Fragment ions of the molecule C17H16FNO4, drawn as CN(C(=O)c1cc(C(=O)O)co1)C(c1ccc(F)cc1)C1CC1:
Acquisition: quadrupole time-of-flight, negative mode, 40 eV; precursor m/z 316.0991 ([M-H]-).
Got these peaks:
Peak m/z: 272.109; 217.055; 187.098; 178.105; 176.088; 160.056; 148.055; 147.062; 95.031; 65.004
int: 6; 7; 2; 4; 21; 5; 3; 4; 100; 14
annotation: C16H15FNO2-; C12H8FNO2-; -; C11H13FN-; C11H11FN-; C10H7FN-; -; C10H8F-; C6H4F-; -
